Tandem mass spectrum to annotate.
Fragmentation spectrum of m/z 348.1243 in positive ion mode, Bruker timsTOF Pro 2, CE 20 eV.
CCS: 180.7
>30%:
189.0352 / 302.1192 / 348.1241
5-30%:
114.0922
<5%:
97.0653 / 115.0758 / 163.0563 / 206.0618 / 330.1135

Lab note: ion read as [M+H]+, so M = 348.1243 - 1.0073 = 347.1170 Da.
Mass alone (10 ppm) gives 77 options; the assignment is C18H18FNO5, error +0.4 ppm, RDBE 10.
Formulas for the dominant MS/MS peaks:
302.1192 C17H17FNO3+, loss of formic acid (or H2O + CO) (CH2O2)
189.0352 C11H6FO2+, loss of C7H13NO3
114.0922 C6H12NO+, loss of C12H7FO4
97.0653 C6H9O+, loss of C12H10FNO4
Fragment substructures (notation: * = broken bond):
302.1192 *C(NC(=O)c1ccc(-c2ccc(F)cc2)o1)C1CCCOC1
189.0352 *C(=O)c1ccc(-c2ccc(F)cc2)o1
114.0922 *NC(*)C1CCCOC1
97.0653 *C(*)C1CCCOC1
It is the C18H18FNO5 compound drawn as O=C(NC(C(=O)O)C1CCCOC1)c1ccc(-c2ccc(F)cc2)o1.
